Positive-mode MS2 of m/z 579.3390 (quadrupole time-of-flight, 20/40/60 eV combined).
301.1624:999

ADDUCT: [2M+Na]+
FORMULA: C14H22N4O2
